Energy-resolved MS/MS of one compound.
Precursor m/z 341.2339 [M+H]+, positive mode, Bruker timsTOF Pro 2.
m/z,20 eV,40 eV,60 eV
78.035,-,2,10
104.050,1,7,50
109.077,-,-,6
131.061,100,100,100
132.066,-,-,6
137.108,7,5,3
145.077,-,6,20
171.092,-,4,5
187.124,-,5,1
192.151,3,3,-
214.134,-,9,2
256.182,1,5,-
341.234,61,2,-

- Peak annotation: 145.077 C9H9N2+; 131.061 C8H7N2+; 104.050 C7H6N+
- Write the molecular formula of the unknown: C20H28N4O
- Assigned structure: CC1CCN(C(=O)C2CCN(Cc3cnn4ccccc34)CC2)CC1
